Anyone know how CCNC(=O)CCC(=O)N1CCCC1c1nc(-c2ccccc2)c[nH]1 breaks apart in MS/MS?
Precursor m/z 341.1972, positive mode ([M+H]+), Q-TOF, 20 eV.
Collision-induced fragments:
341.1977 999
214.1343 542
296.1397 357
145.0764 113
197.1073 112
128.0710 94
CCS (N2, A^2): 182.8
